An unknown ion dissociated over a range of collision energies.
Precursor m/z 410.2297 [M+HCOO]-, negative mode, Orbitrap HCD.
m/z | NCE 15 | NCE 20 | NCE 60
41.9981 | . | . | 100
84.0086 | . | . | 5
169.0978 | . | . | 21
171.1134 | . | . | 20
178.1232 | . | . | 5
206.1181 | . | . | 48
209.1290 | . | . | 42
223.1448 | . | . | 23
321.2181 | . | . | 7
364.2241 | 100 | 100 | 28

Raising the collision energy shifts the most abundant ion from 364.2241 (C19H30N3O4-) to 41.9981 (CNO-).
- Which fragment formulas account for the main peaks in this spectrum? 364.2241 C19H30N3O4-, 223.1448 C12H19N2O2-, 209.1290 C11H17N2O2-, 206.1181 C12H16NO2-, 171.1134 C8H15N2O2-, 169.0978 C8H13N2O2-, 41.9981 CNO-
- Best-fit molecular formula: C19H31N3O4
- Compound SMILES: CC1CC(C)(C)CC2(C1)NC(=O)N(CC(=O)NC(C)(CO)C1CC1)C2=O
